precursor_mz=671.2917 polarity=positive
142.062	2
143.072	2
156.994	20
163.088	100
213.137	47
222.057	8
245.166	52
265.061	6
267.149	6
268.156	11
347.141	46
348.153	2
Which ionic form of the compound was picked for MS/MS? [2M+Na]+. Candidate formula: C16H24N2O3S. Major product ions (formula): 265.061 C10H14N2NaO3S+; 163.088 C9H11N2O+; 156.994 C4H6NaO3S+. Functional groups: sulfone, pyridine. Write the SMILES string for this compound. O=S(C)(=O)C(C)C(=O)n1ccc(C)cc1=NC1CCCCC1. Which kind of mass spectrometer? Bruker timsTOF Pro 2. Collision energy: 60 eV. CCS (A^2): 259.9.
